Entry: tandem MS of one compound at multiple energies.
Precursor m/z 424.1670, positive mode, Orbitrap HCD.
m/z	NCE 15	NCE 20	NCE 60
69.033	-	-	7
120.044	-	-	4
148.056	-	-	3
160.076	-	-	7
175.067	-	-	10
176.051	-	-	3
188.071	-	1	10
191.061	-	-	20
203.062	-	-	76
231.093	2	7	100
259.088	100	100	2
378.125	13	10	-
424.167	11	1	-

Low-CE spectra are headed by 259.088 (C14H12FN2O2+); high-CE spectra are headed by 231.093 (C13H12FN2O+).
In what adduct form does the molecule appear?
[M+H]+
So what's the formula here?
C23H22FN3O4
Write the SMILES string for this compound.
CCOC(=O)c1ccccc1NC(=O)CCCn1nc(-c2ccc(F)cc2)ccc1=O
